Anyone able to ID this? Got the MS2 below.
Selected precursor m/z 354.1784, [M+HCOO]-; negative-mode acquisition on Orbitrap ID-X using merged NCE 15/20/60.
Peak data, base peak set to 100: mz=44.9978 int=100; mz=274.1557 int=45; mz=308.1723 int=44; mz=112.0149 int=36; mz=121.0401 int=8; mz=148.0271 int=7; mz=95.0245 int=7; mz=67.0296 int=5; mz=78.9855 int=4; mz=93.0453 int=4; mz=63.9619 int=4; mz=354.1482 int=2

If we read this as [M+HCOO]-, the neutral should be 354.1784 - 44.9982 = 309.1802 Da.
Formula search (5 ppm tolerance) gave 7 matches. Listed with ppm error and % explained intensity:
C14H23N5O3 +0.3 ppm, 97%
C12H25F2N5S +1.0 ppm, 77%
C9H24ClN9O +3.1 ppm, 76%
C14H23N5O3 (+0.3 ppm, RDBE 6) gives the best fit to the product ions.
With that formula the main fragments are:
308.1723 C14H22N5O3-, loss of formic acid from the adduct (CH2O2)
121.0401 C6H5N2O-, loss of C9H19N3O4
112.0149 C3H2N3O2-, loss of C12H22N2O3
95.0245 C4H3N2O-, loss of C11H21N3O4
67.0296 C3H3N2-, loss of C12H21N3O5
Matched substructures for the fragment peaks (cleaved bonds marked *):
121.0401 *C(=O)CCn1cc(*)cn1
112.0149 *n1cc([N+](=O)[O-])cn1
67.0296 *c1cnn(*)c1
The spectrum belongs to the C14H23N5O3 compound CC(C)(CNC(=O)CCn1cc([N+](=O)[O-])cn1)N1CCCC1.
